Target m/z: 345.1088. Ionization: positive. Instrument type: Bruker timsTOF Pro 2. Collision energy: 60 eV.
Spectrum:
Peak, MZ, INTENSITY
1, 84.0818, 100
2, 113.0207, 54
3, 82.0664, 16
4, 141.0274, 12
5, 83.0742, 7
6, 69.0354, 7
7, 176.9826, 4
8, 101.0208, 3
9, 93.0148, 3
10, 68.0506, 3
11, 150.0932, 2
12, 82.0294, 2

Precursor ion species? [M+H]+
Formulas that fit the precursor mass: C8H18F2N8OS2 (+0.6 ppm), C9H18ClFN6O5 (+1.2 ppm), C15H18F2N2O3S (+2.6 ppm); 93 CHNOPSFCl formulas within 10 ppm
Give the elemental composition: C15H18F2N2O3S
Key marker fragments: 84.0818 = tetrahydropyridinium (piperidine type)
Best-matching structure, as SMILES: O=C(C1CC1)N1CCC(NS(=O)(=O)c2cccc(F)c2F)CC1
What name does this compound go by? N-(1-cyclopropanecarbonylpiperidin-4-yl)-2,3-difluorobenzene-1-sulfonamide
